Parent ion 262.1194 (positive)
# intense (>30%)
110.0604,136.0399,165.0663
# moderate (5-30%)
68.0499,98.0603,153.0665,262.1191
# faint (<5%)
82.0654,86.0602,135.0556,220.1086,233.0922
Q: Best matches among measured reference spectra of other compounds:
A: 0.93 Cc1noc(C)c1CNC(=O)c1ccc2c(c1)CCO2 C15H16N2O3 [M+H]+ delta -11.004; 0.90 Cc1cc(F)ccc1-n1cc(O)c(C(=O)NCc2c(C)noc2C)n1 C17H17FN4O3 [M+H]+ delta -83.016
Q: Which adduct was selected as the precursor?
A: [M+H]+
Q: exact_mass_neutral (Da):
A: 261.1113
Q: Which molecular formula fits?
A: C13H15N3O3
Q: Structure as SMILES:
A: COc1ncccc1C(=O)NCc1c(C)noc1C
Q: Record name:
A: N-[(3,5-dimethyl-1,2-oxazol-4-yl)methyl]-2-methoxypyridine-3-carboxamide
Q: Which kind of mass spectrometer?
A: Bruker timsTOF Pro 2
Q: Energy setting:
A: 20 eV
Q: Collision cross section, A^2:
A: 160.7
